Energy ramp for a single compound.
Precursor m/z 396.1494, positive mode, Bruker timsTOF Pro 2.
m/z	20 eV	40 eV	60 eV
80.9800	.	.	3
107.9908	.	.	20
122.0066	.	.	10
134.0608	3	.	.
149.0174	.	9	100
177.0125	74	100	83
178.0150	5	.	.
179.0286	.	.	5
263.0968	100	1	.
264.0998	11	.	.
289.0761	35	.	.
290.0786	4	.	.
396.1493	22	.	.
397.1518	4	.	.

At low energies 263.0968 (C12H15N4OS+) dominates the spectrum; 149.0174 (C7H5N2S+) does so at high energies.
Q: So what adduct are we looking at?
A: [M+H]+
Q: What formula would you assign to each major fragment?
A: 289.0761 C13H13N4O2S+, 263.0968 C12H15N4OS+, 177.0125 C8H5N2OS+, 149.0174 C7H5N2S+
Q: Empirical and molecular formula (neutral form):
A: C20H21N5O2S
Q: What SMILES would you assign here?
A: Cc1cccc(NC(=O)N2CCN(C(=O)c3cnc4snc(C)c4c3)CC2)c1
